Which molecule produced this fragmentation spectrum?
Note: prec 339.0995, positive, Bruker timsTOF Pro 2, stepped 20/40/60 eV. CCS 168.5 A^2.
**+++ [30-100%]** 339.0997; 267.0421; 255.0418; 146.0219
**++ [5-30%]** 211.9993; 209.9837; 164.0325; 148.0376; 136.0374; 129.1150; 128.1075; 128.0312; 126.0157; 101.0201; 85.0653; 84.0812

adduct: [M+H]+
neutral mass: 338.0912
fragments: 267.0421 C9H10F3N2O2S+; 255.0418 C8H10F3N2O2S+; 146.0219 C6H3F3N+; 128.0312 C6H4F2N+; 85.0653 C5H9O+
formula: C13H17F3N2O3S
smiles: C1(CN(CC)S(=O)(=O)c2ccc(C(F)(F)F)nc2)CCCO1
